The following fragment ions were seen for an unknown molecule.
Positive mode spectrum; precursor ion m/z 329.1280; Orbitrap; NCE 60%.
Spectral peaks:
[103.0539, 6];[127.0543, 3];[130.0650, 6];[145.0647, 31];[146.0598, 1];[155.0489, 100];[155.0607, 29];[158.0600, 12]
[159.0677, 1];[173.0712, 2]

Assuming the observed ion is [M+H]+, M is 329.1280 - 1.0073 = 328.1207 Da.
Taking C21H16N2O2 from the 32 candidates at 5 ppm (-1.4 ppm error, RDBE 15).
Reading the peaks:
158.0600 C10H8NO+, loss of C11H9NO
155.0607 C10H7N2+, loss of C11H10O2
155.0489 C11H7O+, loss of C10H10N2O
130.0650 C9H8N+, loss of C12H9NO2
Correct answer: O=C(NCc1cncc(-c2ccco2)c1)c1cccc2ccccc12 with formula C21H16N2O2
